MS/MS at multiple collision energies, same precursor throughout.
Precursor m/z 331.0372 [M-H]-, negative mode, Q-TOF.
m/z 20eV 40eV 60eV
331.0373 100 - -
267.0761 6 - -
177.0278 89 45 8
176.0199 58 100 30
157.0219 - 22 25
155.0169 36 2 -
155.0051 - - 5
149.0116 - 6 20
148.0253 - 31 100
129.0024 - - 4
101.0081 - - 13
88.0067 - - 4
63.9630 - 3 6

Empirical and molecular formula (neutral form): C13H11F3N2O3S. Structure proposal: O=c1[nH]cc(C(F)(F)F)cc1NS(=O)(=O)Cc1ccccc1.
